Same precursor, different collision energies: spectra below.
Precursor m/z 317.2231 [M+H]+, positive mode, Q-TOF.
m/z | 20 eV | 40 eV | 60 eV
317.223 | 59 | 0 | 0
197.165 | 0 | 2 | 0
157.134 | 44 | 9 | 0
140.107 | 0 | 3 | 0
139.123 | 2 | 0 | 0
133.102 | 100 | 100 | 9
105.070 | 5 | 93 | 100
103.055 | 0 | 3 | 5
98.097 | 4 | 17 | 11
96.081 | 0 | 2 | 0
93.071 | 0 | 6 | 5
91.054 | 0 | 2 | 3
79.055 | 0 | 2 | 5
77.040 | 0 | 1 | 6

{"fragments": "157.134 C8H17N2O+, 133.102 C10H13+, 98.097 C6H12N+", "formula": "C19H28N2O2", "smiles": "CC(=O)NCC1CCN(C(=O)C(C)(C)c2ccccc2C)CC1"}
